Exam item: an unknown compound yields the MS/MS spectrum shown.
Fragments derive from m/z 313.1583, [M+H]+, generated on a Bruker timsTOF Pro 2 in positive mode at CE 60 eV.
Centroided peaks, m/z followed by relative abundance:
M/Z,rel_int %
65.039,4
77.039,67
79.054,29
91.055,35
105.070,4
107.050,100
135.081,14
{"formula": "C15H24N2O3S", "smiles": "CCNS(=O)(=O)C1CCN(Cc2cccc(OCC)c2)C1", "name": "1-[(3-ethoxyphenyl)methyl]-N-ethylpyrrolidine-3-sulfonamide"}
